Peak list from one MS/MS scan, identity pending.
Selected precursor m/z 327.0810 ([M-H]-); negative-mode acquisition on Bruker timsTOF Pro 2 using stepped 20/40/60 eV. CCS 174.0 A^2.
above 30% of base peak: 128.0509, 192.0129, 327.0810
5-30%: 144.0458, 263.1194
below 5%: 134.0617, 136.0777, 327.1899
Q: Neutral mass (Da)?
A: 328.0882
Q: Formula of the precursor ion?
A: C17H15N2O3S-
Q: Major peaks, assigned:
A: 192.0129 C9H6NO2S-; 128.0509 C9H6N-
Q: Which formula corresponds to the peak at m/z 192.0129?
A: C9H6NO2S-
Q: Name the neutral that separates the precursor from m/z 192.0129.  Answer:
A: C8H9NO
Q: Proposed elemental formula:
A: C17H16N2O3S
Q: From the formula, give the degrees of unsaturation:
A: 11
Q: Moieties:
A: phenol; aniline nitrogen; sulfonamide; benzene ring; pyridine
Q: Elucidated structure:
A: Cc1ccc(NS(=O)(=O)c2cccc3ncccc23)c(C)c1O
Q: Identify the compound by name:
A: N-(3-hydroxy-2,4-dimethylphenyl)quinoline-5-sulfonamide
